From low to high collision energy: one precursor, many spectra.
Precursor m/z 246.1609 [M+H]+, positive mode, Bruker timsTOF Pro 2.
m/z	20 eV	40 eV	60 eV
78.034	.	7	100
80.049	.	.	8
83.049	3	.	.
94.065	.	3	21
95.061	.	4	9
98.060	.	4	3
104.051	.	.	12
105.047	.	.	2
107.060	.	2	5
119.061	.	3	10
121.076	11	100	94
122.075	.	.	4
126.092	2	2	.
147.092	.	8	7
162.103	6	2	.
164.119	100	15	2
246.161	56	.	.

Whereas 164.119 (C9H14N3+) is the most intense fragment under gentle conditions, 78.034 (C5H4N+) prevails under harsh ones.
{"fragments": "164.119 C9H14N3+, 121.076 C7H9N2+, 119.061 C7H7N2+, 104.051 C7H6N+, 94.065 C6H8N+, 78.034 C5H4N+", "formula": "C14H19N3O", "smiles": "O=C(C1CCC1)N1CCN(c2ccccn2)CC1"}
